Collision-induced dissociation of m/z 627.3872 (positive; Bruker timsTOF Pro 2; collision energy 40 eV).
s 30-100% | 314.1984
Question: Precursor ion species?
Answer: [2M+H]+
Question: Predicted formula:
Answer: C17H23N5O
Question: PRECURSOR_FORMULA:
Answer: C34H47N10O2+
